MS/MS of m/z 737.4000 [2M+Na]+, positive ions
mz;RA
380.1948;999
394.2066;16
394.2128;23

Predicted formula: C20H27N3O3
Precursor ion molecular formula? C40H54N6NaO6+
MS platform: Bruker timsTOF Pro 2
CE: 40 eV
CCS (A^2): 260.7
